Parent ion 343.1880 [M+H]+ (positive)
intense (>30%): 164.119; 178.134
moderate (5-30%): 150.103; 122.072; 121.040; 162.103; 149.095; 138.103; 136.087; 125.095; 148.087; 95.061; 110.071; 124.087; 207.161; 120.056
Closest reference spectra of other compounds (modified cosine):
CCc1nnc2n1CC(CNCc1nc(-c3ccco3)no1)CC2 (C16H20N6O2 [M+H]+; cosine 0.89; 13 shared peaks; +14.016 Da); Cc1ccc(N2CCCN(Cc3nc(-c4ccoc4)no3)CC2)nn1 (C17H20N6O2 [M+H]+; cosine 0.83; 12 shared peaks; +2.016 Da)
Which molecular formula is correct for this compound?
C17H22N6O2
Molecular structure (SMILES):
CC(C)c1nnc2n1CC(CNCc1nc(-c3ccco3)no1)CC2
Instrument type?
Bruker timsTOF Pro 2
CE:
60 eV
Collision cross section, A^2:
174.8
